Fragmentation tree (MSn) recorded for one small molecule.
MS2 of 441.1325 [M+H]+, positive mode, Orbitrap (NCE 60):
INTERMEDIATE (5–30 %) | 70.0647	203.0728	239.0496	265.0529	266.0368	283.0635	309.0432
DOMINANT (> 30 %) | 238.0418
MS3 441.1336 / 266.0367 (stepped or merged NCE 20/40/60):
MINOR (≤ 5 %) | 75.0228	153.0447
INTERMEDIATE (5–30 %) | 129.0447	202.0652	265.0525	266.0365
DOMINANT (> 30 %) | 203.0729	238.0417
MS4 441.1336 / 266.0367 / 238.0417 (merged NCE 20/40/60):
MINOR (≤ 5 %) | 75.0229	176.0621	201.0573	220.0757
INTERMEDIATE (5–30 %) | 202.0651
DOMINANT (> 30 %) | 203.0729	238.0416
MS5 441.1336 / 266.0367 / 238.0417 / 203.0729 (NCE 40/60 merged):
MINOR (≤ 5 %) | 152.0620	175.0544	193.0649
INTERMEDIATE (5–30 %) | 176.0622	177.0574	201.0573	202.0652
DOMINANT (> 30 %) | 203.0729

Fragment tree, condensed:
C22H22ClN4O4+, minus C6H13N3O3 gives C16H9ClNO+, minus CO gives C15H9ClN+, minus Cl gives C15H9N+
1. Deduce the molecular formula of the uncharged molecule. C22H21ClN4O4
2. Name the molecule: EiM08-22269
3. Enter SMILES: c1c(-c2ccc(Cl)cc2)nc2ccccc2c1C(=O)NC(CCCNC(N)=O)C(=O)O
